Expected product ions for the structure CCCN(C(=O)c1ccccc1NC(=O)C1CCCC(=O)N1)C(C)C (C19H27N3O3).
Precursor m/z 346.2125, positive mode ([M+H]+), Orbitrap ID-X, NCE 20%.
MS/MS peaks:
minor (0-5%): 60.0805 [C3H10N+]; 221.1649 [C13H21N2O+]
dominant (30-100%): 98.0597 [C5H8NO+]; 102.1273 [C6H16N+]; 245.0922 [C13H13N2O3+]
